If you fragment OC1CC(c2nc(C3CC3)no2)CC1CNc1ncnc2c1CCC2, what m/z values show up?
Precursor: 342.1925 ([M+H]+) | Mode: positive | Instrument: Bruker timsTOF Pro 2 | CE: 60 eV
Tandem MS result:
s (30-100%): 148.088 [C8H10N3+] 136.088 [C7H10N3+] 121.077 [C7H9N2+] 119.061 [C7H7N2+] 162.067 [C8H8N3O+] | m (5-30%): 109.077 [C6H9N2+] 77.039 [C6H5+] 107.061 [C6H7N2+] 79.055 [C6H7+] 94.066 [C6H8N+] 92.050 [C6H6N+] 134.072 [C7H8N3+] 214.135 [C13H16N3+] 80.050 [C5H6N+] 107.050 174.103 [C10H12N3+]
